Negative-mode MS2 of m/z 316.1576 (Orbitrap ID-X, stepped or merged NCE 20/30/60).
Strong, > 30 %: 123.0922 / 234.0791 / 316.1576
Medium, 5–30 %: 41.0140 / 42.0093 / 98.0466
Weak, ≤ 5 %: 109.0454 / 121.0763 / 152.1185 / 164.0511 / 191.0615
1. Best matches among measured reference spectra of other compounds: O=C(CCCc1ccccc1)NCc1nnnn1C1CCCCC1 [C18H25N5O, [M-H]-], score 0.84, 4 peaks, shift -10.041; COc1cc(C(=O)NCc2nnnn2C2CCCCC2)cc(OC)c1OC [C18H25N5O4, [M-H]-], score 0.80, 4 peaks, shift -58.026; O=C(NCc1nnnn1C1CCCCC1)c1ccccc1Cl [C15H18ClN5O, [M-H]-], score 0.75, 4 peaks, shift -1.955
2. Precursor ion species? [M-H]-
3. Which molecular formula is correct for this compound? C16H20FN5O
4. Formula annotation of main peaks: 234.0791 C10H9FN5O-; 109.0454 C7H6F-; 98.0466 C2H4N5-
5. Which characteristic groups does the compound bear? amide; benzene ring; aryl fluoride
6. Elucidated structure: O=C(Cc1ccc(F)cc1)NCc1nnnn1C1CCCCC1
